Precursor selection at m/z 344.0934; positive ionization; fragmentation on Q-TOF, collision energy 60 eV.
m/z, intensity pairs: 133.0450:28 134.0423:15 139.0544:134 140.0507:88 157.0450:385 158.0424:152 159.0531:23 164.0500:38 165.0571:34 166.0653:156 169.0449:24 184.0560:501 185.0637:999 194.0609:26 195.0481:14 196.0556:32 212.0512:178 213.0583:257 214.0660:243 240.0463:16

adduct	[M+H]+
formula	C18H14FNO5
groups	carboxylic acid; ester; benzene ring; aryl fluoride
smiles	CC(CC(=O)O)OC(=O)c1ccc2noc(-c3ccc(F)cc3)c2c1
